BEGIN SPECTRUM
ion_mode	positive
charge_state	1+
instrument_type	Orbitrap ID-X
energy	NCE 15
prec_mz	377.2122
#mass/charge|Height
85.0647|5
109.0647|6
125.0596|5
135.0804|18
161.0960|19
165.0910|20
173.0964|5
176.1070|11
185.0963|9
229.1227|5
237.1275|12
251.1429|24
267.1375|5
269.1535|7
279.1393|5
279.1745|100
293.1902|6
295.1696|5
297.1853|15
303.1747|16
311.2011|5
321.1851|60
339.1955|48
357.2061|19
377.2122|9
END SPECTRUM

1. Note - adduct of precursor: [M+H]+
2. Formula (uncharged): C22H29FO4
3. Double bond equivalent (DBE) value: 8
4. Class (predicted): Lipids and lipid-like molecules > Steroids and steroid derivatives > Pregnane steroids
5. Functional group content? ketone, alcohol, steroid-type tetracycle
6. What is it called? fluorometholone
7. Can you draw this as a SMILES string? OC1(C(C)=O)CCC2C3CC(C)C4=CC(=O)C=CC4(C)C3(F)C(O)CC21C
